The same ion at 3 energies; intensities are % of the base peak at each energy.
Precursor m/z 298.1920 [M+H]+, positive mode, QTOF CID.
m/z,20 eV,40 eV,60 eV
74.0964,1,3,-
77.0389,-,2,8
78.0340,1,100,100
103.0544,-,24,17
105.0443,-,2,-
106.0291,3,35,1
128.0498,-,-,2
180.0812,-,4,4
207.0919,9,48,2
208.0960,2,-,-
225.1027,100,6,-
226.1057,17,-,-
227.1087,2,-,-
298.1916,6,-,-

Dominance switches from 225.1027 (C14H13N2O+) to 78.0340 (C5H4N+) across the collision energy range.
{"formula": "C18H23N3O", "smiles": "C(CNC(=O)c1ccccn1)(c1ccccc1)N(CC)CC"}
